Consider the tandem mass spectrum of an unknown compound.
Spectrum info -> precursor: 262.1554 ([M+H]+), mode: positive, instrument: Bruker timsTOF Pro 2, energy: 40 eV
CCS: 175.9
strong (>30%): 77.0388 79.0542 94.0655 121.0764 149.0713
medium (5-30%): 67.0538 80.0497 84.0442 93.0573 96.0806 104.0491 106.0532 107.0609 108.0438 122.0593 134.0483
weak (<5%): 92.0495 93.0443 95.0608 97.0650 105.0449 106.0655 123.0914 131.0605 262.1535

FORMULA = C14H19N3O2
SMILES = Cn1cc(C2CC2C(=O)NC2CC3CCC2O3)cn1
